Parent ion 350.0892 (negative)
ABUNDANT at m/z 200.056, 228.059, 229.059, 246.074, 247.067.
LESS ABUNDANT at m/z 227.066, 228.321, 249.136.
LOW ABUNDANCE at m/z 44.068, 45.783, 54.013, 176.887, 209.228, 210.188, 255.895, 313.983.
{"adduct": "[M-H]-", "candidate_formulas": "C10H23Cl2N3O6 (+0.2 ppm), C14H17ClF3N3O2 (+1.0 ppm), C13H17F3N3O3P (+1.5 ppm), C10H19ClN7O3P (-3.1 ppm), C16H16F2N3O2P (+4.7 ppm); 92 CHNOPSFCl formulas within 10 ppm", "formula": "C14H17ClF3N3O2", "precursor_ion": "C14H16ClF3N3O2-", "smiles": "Clc1cc(C(=O)NC2CCC(C(F)(F)F)N(C(C)=O)C2)n(C)c1", "instrument": "Bruker timsTOF Pro 2", "collision_energy": "40 eV", "ccs": "198.5"}
